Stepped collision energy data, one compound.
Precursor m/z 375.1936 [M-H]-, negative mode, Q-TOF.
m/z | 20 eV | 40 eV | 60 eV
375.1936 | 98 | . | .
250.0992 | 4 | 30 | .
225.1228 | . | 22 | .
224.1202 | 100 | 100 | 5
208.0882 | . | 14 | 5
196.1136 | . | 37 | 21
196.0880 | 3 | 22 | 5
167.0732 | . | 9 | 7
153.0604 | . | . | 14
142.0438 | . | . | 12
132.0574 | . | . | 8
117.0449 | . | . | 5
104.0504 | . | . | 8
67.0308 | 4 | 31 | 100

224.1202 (C14H14N3-) dominates at low energy and 67.0308 (C3H3N2-) at high energy.
1. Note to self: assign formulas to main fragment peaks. 250.0992 C15H12N3O-; 224.1202 C14H14N3-; 208.0882 C13H10N3-; 196.0880 C12H10N3-; 67.0308 C3H3N2-
2. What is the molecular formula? C21H24N6O
3. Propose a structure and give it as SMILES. Cc1nc2c3ccccc3nn2c(C)c1CCC(=O)NC(C)Cn1cccn1
